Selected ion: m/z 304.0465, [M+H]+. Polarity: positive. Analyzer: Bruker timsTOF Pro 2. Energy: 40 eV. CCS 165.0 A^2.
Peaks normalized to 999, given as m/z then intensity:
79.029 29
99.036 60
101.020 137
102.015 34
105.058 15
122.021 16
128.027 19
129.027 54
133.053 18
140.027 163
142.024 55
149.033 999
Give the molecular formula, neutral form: C12H9ClF3N3O. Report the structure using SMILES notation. O=C(Cn1ccc(C(F)(F)F)n1)Nc1cccc(Cl)c1.
